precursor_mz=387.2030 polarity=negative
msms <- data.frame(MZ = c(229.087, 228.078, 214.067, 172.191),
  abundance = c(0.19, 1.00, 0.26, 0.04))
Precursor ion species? [M+HCOO]-
Neutral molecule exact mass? 342.2056
Possible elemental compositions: C15H31FO7 (-1.7 ppm), C19H26N4O2 (-2.3 ppm), C12H26N10S (-4.3 ppm), C19H31FO2S (+5.6 ppm), C22H30OS (+8.9 ppm); 33 CHNOPSFCl formulas within 10 ppm
What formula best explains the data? C19H26N4O2
Key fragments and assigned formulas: 228.078 C12H10N3O2-
Structure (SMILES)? Cc1nn(C)cc1C(=O)Nc1ccc(OCCN2CCC(C)C2)cc1
What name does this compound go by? 1,3-dimethyl-N-{4-[2-(3-methylpyrrolidin-1-yl)ethoxy]phenyl}-1H-pyrazole-4-carboxamide
Instrument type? Bruker timsTOF Pro 2
CE: 60 eV
CCS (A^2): 222.8
